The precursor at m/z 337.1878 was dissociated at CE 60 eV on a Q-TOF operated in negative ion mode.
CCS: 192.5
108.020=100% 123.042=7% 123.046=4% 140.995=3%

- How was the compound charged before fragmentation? [M+HCOO]-
- What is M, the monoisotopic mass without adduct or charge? 292.1899
- Formula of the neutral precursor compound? C15H24N4O2
- Which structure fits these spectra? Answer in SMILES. C1CCCCC1CN(C)C(=O)Cn1cc(NC(C)=O)cn1
- Name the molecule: N-(cyclohexylmethyl)-2-(4-acetamido-1H-pyrazol-1-yl)-N-methylacetamide
